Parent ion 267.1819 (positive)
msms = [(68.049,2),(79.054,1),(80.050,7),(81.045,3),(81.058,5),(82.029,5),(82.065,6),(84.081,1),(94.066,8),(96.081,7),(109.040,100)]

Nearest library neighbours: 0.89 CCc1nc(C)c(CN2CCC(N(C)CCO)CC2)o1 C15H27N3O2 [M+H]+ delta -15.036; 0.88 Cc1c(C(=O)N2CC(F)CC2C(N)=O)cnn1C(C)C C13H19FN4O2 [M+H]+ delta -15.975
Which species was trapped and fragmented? [M+H]+
Which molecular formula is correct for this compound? C13H22N4O2
PRECURSOR_FORMULA: C13H23N4O2+
Total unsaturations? 5
What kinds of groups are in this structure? amide, methoxy, tertiary amine, pyrrolidine, pyrazole
Structure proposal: C1C(OC)CC(CN(C)C(=O)c2cnn(C)c2)N1C
MS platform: Bruker timsTOF Pro 2
Energy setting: 60 eV
CCS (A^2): 159.4
